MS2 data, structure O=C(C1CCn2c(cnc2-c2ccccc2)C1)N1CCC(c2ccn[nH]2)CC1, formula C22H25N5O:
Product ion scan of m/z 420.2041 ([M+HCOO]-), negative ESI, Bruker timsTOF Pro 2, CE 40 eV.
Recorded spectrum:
mz,intensity
121.0767,18
133.0770,3
150.1037,100
197.1084,9
218.1287,2
223.0878,12
240.1144,19
374.2000,42
Collision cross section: 206.0
